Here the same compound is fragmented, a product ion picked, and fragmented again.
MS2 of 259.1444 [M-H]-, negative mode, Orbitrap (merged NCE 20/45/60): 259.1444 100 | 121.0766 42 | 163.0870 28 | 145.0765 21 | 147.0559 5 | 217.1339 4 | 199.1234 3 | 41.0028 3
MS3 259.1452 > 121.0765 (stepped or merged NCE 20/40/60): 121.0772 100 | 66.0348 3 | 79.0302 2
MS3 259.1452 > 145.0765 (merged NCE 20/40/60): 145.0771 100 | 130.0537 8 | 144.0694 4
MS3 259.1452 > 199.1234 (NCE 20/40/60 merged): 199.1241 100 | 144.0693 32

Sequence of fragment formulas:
C15H19N2O2- -(C8H10O2)-> C7H9N2-
C15H19N2O2- -(C6H10O2)-> C9H9N2-
C15H19N2O2- -(C2H4O2)-> C13H15N2-
Chemical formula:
C15H20N2O2
Annotated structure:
CC(=O)Nc1cccc(NC(=O)C2CC2(C)C)c1C
